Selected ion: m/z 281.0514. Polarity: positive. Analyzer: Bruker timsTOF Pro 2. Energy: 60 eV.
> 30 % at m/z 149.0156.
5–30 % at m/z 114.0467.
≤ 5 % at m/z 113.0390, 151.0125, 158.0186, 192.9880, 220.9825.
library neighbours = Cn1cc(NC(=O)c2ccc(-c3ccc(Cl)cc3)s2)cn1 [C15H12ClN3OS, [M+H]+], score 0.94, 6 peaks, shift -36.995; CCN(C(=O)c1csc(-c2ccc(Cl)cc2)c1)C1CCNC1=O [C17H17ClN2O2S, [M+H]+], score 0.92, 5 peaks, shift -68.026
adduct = [M+H]+
candidate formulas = C13H13ClN2OS (+1.5 ppm), C12H13N2O2PS (+2.1 ppm), C10H11ClF2N2O3 (+5.3 ppm), C13H7F3N2O2 (-6.6 ppm); 53 CHNOPSFCl formulas within 10 ppm
formula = C13H13ClN2OS
rdbe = 8
groups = amide, primary amine, benzene ring, thiophene, aryl chloride
smiles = NCCNC(=O)c1ccc(-c2ccc(Cl)cc2)s1
